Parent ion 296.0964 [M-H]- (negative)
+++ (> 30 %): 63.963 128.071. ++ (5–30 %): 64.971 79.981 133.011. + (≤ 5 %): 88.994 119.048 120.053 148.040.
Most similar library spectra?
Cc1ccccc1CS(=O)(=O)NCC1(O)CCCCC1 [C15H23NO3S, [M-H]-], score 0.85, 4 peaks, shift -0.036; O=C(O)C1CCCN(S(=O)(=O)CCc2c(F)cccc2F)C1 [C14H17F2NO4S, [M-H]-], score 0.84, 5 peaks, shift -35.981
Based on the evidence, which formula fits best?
C14H19NO4S
Best-matching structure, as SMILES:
O=C(O)C1CCN(S(=O)(=O)CCc2ccccc2)CC1
MS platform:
Bruker timsTOF Pro 2
CE:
60 eV
CCS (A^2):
179.5
